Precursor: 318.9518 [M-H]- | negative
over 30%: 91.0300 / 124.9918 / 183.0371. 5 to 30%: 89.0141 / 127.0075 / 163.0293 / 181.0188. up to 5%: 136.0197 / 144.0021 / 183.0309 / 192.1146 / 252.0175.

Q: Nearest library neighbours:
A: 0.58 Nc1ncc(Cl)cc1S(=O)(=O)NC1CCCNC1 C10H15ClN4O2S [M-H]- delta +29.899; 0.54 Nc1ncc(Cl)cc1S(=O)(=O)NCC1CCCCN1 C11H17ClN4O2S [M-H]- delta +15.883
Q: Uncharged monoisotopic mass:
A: 319.9589
Q: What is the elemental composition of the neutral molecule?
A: C11H7Cl2FN2O2S
Q: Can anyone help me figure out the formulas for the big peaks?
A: 124.9918 C5H2ClN2-, 91.0300 C5H3N2-, 89.0141 C5HN2-
Q: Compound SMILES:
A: O=S(=O)(Nc1ncccc1Cl)c1ccc(F)cc1Cl
Q: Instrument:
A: Bruker timsTOF Pro 2
Q: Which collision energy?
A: 60 eV
Q: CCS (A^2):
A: 159.4
